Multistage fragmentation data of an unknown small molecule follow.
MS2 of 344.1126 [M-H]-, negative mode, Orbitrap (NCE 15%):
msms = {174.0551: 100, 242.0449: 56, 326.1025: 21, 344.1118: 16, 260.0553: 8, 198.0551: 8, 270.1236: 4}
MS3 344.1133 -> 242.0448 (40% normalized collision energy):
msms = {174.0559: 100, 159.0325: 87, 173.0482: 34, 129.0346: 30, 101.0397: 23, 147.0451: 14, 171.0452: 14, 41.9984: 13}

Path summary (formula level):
C18H18NO6- -(C5H10O2)-> C13H8NO4-
Question: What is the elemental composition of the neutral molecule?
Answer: C18H19NO6
Question: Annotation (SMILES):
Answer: CC1=C(C(=O)OCC2CCCO2)C2(O)C(=O)c3ccccc3C2(O)N1
